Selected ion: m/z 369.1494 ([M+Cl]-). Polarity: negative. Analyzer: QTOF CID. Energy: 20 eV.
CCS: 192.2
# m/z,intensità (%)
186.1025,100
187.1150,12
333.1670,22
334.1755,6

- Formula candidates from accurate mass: C17H23FN4O2 (-1.5 ppm), C20H22N4O (+1.9 ppm), C12H23F5N4O (+2.4 ppm), C20H30S2 (+3.3 ppm); 33 CHNOPSFCl formulas within 10 ppm
- Molecular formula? C20H22N4O
- Present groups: urea; benzene ring; imidazole
- 2D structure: CC(NC(=O)NCCc1ccccc1)c1nc(-c2ccccc2)c[nH]1
